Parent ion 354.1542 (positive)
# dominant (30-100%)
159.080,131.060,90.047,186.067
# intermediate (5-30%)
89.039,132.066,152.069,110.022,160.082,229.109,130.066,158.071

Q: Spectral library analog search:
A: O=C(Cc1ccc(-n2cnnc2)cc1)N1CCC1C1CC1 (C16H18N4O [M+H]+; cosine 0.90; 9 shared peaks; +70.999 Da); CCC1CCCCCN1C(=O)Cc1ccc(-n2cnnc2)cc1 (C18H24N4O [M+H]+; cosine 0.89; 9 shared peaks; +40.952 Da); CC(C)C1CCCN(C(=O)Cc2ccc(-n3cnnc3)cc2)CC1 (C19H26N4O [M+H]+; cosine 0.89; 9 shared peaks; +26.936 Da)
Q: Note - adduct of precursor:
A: [M+H]+
Q: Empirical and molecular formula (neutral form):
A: C16H18F3N5O
Q: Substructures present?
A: amide, tertiary amine, benzene ring, pyrrolidine, trifluoromethyl
Q: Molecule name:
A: 2-[4-(4H-1,2,4-triazol-4-yl)phenyl]-N-[1-(2,2,2-trifluoroethyl)pyrrolidin-3-yl]acetamide
Q: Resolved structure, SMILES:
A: C(C(=O)NC1CCN(CC(F)(F)F)C1)c1ccc(-n2cnnc2)cc1
Q: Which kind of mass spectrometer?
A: Bruker timsTOF Pro 2
Q: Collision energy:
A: 60 eV
Q: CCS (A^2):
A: 184.4
